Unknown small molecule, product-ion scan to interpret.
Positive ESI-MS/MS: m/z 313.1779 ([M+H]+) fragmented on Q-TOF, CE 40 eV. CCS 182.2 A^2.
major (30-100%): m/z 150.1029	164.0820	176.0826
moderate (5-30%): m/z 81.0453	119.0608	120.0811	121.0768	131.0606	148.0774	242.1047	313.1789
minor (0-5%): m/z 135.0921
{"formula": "C16H20N6O", "smiles": "c1(C(=O)NC2CCc3nccn3C2)ccc(N2CCCC2)nn1"}
